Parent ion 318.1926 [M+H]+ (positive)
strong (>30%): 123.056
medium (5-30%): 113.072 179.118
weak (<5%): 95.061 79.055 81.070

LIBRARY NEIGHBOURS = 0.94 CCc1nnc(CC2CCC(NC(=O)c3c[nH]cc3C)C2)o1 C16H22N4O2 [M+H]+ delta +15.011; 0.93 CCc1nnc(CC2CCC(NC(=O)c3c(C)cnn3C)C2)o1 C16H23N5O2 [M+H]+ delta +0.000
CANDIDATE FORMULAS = C16H23N5O2 (+0.5 ppm), C11H24ClN9 (+3.2 ppm), C14H22F3N5 (+8.2 ppm); 14 CHNOPSFCl formulas within 10 ppm
FORMULA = C16H23N5O2
FRAGMENTS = 179.118 C10H15N2O+; 123.056 C6H7N2O+; 113.072 C5H9N2O+
GROUPS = amide; pyrazole
SMILES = CCc1nnc(CC2CCC(NC(=O)c3n[nH]c(C)c3C)C2)o1
INSTRUMENT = Bruker timsTOF Pro 2
COLLISION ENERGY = 60 eV
CCS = 177.0
